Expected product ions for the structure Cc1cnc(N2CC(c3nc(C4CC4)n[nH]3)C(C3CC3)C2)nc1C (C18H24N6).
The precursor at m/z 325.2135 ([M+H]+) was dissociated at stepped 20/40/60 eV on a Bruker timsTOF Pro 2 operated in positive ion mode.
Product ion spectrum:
80.050 3 C5H6N+
107.061 6 C6H7N2+
110.072 3 C5H8N3+
123.080 2 C6H9N3+
124.087 3 C6H10N3+
136.087 28 C7H10N3+
148.087 9 C8H10N3+
150.103 3 C8H12N3+
160.087 4 C9H10N3+
162.103 2 C9H12N3+
174.103 14 C10H12N3+
186.103 4 C11H12N3+
190.135 16 C11H16N3+
202.134 6 C12H16N3+
216.150 11 C13H18N3+
325.214 100 C18H25N6+
CCS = 185.6
